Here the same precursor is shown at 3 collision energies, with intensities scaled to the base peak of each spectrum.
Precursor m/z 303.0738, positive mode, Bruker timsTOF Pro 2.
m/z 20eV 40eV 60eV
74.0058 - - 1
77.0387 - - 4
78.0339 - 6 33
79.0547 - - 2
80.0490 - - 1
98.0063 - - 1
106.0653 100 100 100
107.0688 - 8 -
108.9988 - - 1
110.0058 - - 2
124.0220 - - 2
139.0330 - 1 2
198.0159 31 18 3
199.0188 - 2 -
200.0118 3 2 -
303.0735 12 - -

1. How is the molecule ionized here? [M+H]+
2. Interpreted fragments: 198.0159 C7H8N3S2+, 106.0653 C7H8N+, 78.0339 C5H4N+
3. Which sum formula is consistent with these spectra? C14H14N4S2
4. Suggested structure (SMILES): Cn1c(SCCc2ccccn2)nnc1-c1cccs1
5. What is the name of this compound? 2-(2-{[4-methyl-5-(thiophen-2-yl)-4H-1,2,4-triazol-3-yl]sulfanyl}ethyl)pyridine
